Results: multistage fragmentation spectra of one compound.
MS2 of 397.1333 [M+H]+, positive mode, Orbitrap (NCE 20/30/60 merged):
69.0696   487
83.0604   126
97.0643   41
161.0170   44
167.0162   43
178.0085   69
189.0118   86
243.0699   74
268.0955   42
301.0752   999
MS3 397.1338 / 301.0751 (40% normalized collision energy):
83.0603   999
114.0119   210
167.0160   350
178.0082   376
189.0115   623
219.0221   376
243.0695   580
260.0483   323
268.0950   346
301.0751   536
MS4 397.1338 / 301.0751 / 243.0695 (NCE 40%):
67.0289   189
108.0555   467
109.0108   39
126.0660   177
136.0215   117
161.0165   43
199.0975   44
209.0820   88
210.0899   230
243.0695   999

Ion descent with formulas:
C20H21N4O3S+, minus C6H8O gives C14H13N4O2S+, minus C2H2O2 gives C12H11N4S+
- So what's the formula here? C20H20N4O3S
- Please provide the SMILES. C1CCCC1C(=O)Nc1cc(C)nn1-c1nc(-c2ccc3c(c2)OCO3)cs1
